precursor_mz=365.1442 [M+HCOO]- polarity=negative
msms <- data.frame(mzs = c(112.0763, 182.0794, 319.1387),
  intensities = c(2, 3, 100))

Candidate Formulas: C13H19F3N4O2 (0.0 ppm), C15H25FO4S (+0.7 ppm), C10H20F4N4O3 (-3.6 ppm); 18 CHNOPSFCl formulas within 5 ppm
Formula: C13H19F3N4O2
Fragments: 319.1387 C13H18F3N4O2-
Neutral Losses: CH2O2 (formic acid from the adduct) to 319.1387
Smiles: Cc1cc(NC(=O)N2CCCC(O)(C(F)(F)F)CC2)n(C)n1
Instrument: Orbitrap ID-X
Collision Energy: NCE 15
